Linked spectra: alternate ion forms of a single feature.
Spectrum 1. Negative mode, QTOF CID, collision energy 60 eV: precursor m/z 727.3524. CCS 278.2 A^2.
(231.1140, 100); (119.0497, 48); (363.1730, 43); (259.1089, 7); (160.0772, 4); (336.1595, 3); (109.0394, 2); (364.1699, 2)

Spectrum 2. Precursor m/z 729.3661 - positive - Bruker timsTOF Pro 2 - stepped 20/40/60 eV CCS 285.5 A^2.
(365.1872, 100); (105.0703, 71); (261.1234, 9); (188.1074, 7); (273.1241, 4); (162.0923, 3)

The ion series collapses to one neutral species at 364.1798 from 727.3524 as [2M-H]-; 364.1794 from 729.3661 as [2M+H]+.
Molecular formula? C22H24N2O3
Assigned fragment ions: from the [2M-H]- precursor, 363.1730 C22H23N2O3-, 259.1089 C14H15N2O3-, 231.1140 C13H15N2O2-, 160.0772 C10H10NO-, 119.0497 C8H7O-
Compound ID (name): 5-(6-hydroxy-1,2,3,4-tetrahydroisoquinoline-2-carbonyl)-1-[(4-methylphenyl)methyl]pyrrolidin-2-one
2D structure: Cc1ccc(CN2C(=O)CCC2C(=O)N2CCc3cc(O)ccc3C2)cc1
